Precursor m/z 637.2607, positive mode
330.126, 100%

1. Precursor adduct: [2M+Na]+
2. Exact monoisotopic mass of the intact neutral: 307.1354
3. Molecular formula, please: C15H21N3O2S
4. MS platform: Bruker timsTOF Pro 2
5. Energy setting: 40 eV
6. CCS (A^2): 263.9
